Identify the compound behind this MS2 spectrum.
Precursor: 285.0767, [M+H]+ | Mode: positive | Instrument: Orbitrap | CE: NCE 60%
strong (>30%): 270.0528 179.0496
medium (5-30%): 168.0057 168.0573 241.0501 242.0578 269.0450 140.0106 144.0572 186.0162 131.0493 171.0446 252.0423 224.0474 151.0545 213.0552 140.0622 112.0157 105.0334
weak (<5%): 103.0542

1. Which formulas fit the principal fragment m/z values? 270.0528 C15H10O5+; 242.0578 C14H10O4+; 241.0501 C14H9O4+
2. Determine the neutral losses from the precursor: CH3 (a methyl radical) to 270.0528
3. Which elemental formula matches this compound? C16H12O5
4. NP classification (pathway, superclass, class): Shikimates and Phenylpropanoids > Flavonoids
5. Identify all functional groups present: phenol, methoxy, benzene ring
6. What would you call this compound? Wogonin
7. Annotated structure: COc1c(O)cc(O)c2c(=O)cc(-c3ccccc3)oc12
8. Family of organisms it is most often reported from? Lamiaceae
